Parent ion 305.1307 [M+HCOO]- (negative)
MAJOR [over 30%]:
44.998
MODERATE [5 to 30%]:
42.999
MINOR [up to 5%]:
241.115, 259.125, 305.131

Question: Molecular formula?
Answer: C13H17BN2O3
Question: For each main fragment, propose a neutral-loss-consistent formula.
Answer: 241.115 C13H14BN2O2-, 42.999 BO2-
Question: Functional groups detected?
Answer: benzene ring; pyrazole
Question: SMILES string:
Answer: Cc1ccc2c(cnn2C2CCCCO2)c1B(O)O
Question: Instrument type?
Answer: Orbitrap ID-X, MSn scans merged into one pseudo-MS2
Question: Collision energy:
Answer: stepped or merged NCE 15/20/40/60
